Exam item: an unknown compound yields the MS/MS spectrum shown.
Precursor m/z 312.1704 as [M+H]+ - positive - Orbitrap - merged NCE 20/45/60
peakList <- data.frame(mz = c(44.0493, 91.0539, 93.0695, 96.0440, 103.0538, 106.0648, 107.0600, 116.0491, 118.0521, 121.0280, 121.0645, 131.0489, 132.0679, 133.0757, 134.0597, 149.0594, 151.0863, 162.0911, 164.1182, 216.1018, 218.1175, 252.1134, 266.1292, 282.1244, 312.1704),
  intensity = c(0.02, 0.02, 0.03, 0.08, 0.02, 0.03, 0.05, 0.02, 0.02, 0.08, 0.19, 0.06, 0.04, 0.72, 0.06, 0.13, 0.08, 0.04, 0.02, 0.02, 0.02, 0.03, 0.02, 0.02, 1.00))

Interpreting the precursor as [M+H]+ gives M = 312.1704 - 1.0073, i.e. 311.1631 Da.
Note: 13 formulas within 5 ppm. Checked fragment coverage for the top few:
C18H21N3O2 -0.8 ppm, 99%
C13H22ClN7 +1.9 ppm, 71%
C11H21N9S -3.0 ppm, 59%
C11H18FN9O +4.1 ppm, 83%
C15H22FN3O3 -4.5 ppm, 99%
Rather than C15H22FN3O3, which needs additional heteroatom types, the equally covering C18H21N3O2 is selected (-0.8 ppm, RDBE 10).
Interpretation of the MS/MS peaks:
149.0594 C9H9O2+, loss of C9H13N3
134.0597 C8H8NO+, loss of C10H14N2O
133.0757 C8H9N2+, loss of C10H13NO2
131.0489 C9H7O+, loss of C9H15N3O
121.0645 C8H9O+, loss of C10H13N3O
121.0280 C7H5O2+, loss of C11H17N3
96.0440 C5H6NO+, loss of C13H16N2O
Give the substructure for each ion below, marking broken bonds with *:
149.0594 *C(=O)c1ccccc1OCC
134.0597 *c1ccccc1C(=O)N(*)C
133.0757 *C1CN(c2ccccn2)C1
121.0645 *c1ccccc1OCC
Structure: CCOc1ccccc1C(=O)N(C)C1CN(c2ccccn2)C1 (C18H21N3O2).
